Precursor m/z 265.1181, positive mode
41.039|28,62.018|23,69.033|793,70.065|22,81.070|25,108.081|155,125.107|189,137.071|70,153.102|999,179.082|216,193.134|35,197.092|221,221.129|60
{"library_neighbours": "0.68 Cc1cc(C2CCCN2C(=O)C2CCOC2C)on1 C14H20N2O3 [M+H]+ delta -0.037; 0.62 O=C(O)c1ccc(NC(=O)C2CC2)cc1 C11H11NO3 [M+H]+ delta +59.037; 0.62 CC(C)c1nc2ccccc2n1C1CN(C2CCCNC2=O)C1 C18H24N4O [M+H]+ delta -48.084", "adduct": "[M+H]+", "neutral_mass": "264.1110", "candidate_formulas": "C11H18F2N2OS (+0.1 ppm), C13H16N2O4 (-0.7 ppm), C13H22ClFS (-2.5 ppm), C8H17ClN6O2 (+2.5 ppm); 7 CHNOPSFCl formulas within 5 ppm", "formula": "C13H16N2O4", "precursor_ion": "C13H17N2O4+", "smiles": "O=C(O)c1ncoc1C1CCCN(C(=O)C2CC2)C1", "instrument": "Orbitrap ID-X", "collision_energy": "NCE 30"}
